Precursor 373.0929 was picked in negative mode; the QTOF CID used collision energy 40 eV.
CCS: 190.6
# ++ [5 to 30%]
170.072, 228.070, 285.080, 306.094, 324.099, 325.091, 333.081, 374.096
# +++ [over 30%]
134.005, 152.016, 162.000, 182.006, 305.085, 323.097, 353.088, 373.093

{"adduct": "[M-H]-", "fragments": "323.097 C17H12FN4O2-; 182.006 C8H2F2NO2-; 162.000 C8HFNO2-; 152.016 C7H3FNO2-; 134.005 C7HFNO-", "formula": "C18H13F3N4O2", "rdbe": "13", "groups": "amide; aniline nitrogen; benzene ring; pyrimidine; aryl fluoride", "smiles": "O=C(Nc1cc(F)cc(OC(F)F)c1)c1cccc(Nc2ncccn2)c1", "name": "N-[3-(difluoromethoxy)-5-fluorophenyl]-3-[(pyrimidin-2-yl)amino]benzamide"}
